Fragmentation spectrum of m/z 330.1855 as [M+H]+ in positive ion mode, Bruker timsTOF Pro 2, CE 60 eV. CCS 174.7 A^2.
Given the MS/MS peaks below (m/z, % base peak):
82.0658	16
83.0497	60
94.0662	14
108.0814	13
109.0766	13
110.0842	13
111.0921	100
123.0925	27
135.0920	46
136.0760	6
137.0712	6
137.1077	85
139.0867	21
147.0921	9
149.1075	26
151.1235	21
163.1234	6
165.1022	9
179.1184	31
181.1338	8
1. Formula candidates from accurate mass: C15H27N3O3S (+2.8 ppm), C15H27F4NS (-5.5 ppm), C15H30ClF2NS (+8.1 ppm); 31 CHNOPSFCl formulas within 10 ppm
2. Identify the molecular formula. C15H27N3O3S
3. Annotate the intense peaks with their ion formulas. 179.1184 C10H15N2O+, 137.1077 C8H13N2+, 135.0920 C8H11N2+, 111.0921 C6H11N2+, 83.0497 C5H7O+
4. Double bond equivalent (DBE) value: 4
5. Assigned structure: Cc1nn(C)c(C)c1C1OCCC1CNS(=O)(=O)CC(C)C
